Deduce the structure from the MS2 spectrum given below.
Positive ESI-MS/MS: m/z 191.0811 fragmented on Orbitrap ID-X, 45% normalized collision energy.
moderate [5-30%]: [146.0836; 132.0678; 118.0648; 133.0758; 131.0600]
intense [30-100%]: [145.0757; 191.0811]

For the [M+H]+ case the neutral comes to 191.0811 - 1.0073 = 190.0738 Da.
Filtering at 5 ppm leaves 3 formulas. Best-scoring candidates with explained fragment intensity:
C10H10N2O2 -2.1 ppm, 100%
C5H11ClN6 +2.4 ppm, 0%
C5H10F4N2O +4.7 ppm, 0%
m/z 145.0757 fits C9H9N2+ from C10H10N2O2 but has no sub-formula in C5H11ClN6.
Assigned: C10H10N2O2; ppm error -2.1; rings + double bonds 7.
With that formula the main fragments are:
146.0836 C9H10N2+, loss of CHO2
145.0757 C9H9N2+, loss of formic acid (or H2O + CO) (CH2O2)
133.0758 C8H9N2+, loss of C2H2O2
132.0678 C8H8N2+, loss of C2H3O2
131.0600 C8H7N2+, loss of acetic acid (C2H4O2)
Parts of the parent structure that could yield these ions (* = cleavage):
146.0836 *Cn1cnc2cc(C)ccc21
145.0757 *Cn1cnc2cc(C)ccc21
133.0758 *n1cnc2cc(C)ccc21
132.0678 *n1cnc2cc(C)ccc21
These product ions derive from Cc1ccc2c(c1)ncn2CC(=O)O, molecular formula C10H10N2O2.
